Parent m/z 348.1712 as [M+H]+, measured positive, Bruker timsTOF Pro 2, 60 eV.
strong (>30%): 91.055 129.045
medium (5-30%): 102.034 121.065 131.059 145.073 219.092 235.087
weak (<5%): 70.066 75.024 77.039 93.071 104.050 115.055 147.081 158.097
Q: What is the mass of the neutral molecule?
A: 347.1634
Q: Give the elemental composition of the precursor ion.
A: C21H22N3O2+
Q: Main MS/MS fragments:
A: 131.059 C8H7N2+; 129.045 C8H5N2+; 121.065 C8H9O+; 91.055 C7H7+; 77.039 C6H5+
Q: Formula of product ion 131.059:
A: C8H7N2+
Q: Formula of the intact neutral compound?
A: C21H21N3O2
Q: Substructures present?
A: amide, methoxy, benzene ring, pyrrolidine
Q: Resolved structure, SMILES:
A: COc1ccccc1CC1CCCN1C(=O)c1cnc2ccccc2n1
